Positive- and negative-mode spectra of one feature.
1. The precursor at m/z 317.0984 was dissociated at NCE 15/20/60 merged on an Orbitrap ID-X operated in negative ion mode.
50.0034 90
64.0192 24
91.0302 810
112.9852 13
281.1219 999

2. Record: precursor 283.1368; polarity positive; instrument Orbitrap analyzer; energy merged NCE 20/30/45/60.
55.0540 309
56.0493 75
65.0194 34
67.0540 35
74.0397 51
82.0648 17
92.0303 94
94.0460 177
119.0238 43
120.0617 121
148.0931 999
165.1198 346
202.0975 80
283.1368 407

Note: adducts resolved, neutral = 282.1290 from 317.0984 as [M+Cl]-, 282.1295 from 283.1368 as [M+H]+.
formula	C13H16F2N4O
fragments	from the [M+H]+ precursor, 165.1198 C7H15F2N2+, 148.0931 C7H12F2N+, 120.0617 C5H8F2N+, 94.0460 C3H6F2N+, 55.0540 C4H7+
smiles	N#Cc1ccc(C(=O)NC2CCN(CC(F)F)CC2)[nH]1
